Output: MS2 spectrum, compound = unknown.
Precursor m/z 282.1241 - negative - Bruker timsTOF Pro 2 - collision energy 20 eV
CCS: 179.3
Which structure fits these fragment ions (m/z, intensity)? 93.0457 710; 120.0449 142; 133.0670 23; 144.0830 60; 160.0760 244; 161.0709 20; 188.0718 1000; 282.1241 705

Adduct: [M-H]-
Neutral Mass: 283.1321
Formula: C16H17N3O2
Rdbe: 10
Groups: amide; benzene ring; pyridine
Smiles: O=C(CCCNC(=O)c1ccccc1)Nc1cccnc1
